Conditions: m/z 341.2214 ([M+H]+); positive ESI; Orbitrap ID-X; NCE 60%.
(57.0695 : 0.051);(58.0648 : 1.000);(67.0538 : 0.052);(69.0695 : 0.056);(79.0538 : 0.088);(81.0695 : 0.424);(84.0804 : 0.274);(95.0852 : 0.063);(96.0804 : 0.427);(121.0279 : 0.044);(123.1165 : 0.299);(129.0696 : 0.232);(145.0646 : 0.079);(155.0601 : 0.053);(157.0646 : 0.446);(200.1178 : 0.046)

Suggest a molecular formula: C21H28N2O2
MS2 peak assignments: 157.0646 C11H9O+, 123.1165 C9H15+, 96.0804 C6H10N+, 81.0695 C6H9+, 58.0648 C3H8N+
Write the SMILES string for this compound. CC1(C)CC(NC(=O)COc2ccc3ccccc3c2)CC(C)(C)N1
